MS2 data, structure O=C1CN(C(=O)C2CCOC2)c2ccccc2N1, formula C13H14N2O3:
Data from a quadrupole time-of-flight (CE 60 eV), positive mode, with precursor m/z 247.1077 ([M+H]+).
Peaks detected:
# peak_mz;I
119.061;999
92.050;552
131.061;540
132.068;435
94.065;355
77.039;333
93.058;275
130.066;262
Collision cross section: 153.2
